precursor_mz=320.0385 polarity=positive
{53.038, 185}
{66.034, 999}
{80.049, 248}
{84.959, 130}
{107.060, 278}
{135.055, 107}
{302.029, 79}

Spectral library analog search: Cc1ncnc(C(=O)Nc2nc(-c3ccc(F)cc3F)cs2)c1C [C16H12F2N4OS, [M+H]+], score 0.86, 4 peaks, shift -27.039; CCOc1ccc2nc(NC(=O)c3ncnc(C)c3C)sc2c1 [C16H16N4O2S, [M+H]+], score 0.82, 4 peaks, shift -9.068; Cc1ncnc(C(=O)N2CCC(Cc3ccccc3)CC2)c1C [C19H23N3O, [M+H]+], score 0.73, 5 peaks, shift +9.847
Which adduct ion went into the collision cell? [M+H]+
Computed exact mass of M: 319.0320
Which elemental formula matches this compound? C14H14BrN3O
Enter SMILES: Cc1cc(NC(=O)c2ncnc(C)c2C)ccc1Br
Molecule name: N-(4-Bromo-3-methylphenyl)-5,6-dimethylpyrimidine-4-carboxamide
Instrument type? Orbitrap ID-X
Which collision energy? 60% (normalized)
